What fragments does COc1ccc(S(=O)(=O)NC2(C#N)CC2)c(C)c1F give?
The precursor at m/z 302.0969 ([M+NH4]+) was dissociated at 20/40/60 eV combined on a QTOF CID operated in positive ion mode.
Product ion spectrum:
# Mass	intensity	assignment
83.029	0.29
96.037	0.32	C6H5F+
109.044	0.24	C7H6F+
139.056	1.00	C8H8FO+
153.070	0.20
203.018	0.71	C8H8FO3S+
Ion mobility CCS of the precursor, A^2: 169.5
